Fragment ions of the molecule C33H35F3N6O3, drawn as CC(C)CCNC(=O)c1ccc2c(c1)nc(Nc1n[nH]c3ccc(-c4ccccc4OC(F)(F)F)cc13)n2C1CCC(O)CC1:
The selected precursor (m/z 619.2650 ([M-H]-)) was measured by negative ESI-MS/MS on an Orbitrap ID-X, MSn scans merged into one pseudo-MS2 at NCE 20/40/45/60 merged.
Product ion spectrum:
44.998 : 72
84.990 : 476 CF3O-
117.045 : 77 C7H5N2-
230.129 : 57 C13H16N3O-
244.132 : 41
255.124 : 110
380.100 : 42
466.173 : 35
493.184 : 199
520.182 : 264
521.190 : 644
619.263 : 1000 C33H34F3N6O3-
